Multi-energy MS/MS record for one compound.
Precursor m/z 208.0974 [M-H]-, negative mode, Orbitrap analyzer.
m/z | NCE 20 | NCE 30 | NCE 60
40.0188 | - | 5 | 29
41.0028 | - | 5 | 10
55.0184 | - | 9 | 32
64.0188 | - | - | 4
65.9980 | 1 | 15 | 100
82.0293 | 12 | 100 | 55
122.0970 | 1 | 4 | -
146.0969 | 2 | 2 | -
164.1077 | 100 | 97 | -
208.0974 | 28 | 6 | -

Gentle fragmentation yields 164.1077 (C10H14NO-) as the main ion, while stronger fragmentation makes 65.9980 (C3NO-) the main ion.
Formula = C11H15NO3
Smiles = Cc1onc(C2CCCCC2)c1C(=O)O
Name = 3-cyclohexyl-5-methyl-1,2-oxazole-4-carboxylic acid
